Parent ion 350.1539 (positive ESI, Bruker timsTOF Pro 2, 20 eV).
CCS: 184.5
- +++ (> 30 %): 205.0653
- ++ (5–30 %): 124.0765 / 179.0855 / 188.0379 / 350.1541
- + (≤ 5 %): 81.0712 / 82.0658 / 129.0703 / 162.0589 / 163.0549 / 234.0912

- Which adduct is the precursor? [M+H]+
- Formula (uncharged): C17H23N3O3S
- Notes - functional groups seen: sulfonamide, urea, benzene ring, piperidine
- Any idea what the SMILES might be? NS(=O)(=O)CC1CCN(C(=O)NC2C3Cc4ccccc4C32)CC1
